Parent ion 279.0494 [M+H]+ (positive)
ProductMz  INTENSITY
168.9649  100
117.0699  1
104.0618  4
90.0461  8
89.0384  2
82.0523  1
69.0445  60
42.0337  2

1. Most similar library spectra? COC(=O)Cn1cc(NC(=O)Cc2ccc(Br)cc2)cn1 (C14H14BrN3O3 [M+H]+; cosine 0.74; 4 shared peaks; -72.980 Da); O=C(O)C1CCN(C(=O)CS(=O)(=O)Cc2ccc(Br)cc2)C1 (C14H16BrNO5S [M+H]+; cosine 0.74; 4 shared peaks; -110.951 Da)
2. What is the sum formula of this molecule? C13H15BrN2
3. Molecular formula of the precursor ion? C13H16BrN2+
4. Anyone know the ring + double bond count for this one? 7
5. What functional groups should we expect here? benzene ring; imidazole; aryl bromide
6. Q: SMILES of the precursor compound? c1(CCCCn2ccnc2)ccc(Br)cc1
7. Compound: Heme Oxygenase-1-IN-1
8. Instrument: Orbitrap ID-X
9. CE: NCE 60
